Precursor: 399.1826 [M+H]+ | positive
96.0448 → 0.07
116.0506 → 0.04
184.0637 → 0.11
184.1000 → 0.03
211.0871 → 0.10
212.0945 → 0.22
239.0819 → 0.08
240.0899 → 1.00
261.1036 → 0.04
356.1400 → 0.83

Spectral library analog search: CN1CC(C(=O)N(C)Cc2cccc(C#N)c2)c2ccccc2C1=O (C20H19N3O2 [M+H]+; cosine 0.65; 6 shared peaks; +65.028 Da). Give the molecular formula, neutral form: C24H22N4O2. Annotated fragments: 356.1400 C22H18N3O2+, 240.0899 C14H12N2O2+, 212.0945 C13H12N2O+. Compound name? 3-{[3-(2-{6-methyl-4-oxo-3H,4H,5H,6H,7H,8H-pyrido[4,3-d]pyrimidin-2-yl}ethenyl)phenoxy]methyl}benzonitrile. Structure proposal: CN1CCc2nc(C=Cc3cccc(OCc4cccc(C#N)c4)c3)[nH]c(=O)c2C1. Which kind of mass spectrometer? Bruker timsTOF Pro 2. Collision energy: 40 eV. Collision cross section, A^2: 193.2.
